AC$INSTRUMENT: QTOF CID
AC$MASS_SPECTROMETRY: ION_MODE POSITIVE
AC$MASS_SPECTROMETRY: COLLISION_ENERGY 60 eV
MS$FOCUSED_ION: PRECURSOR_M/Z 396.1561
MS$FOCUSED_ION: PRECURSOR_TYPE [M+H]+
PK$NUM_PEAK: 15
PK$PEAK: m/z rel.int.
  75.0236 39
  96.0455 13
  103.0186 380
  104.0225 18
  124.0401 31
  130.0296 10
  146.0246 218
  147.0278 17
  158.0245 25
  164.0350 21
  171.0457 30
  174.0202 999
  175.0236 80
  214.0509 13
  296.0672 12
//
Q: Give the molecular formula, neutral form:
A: C21H21N3O5
Q: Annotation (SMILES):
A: O=C1NC(=O)C2CN(C(=O)c3ccc4c(c3)C(=O)N(C3CCCCC3)C4=O)CC12
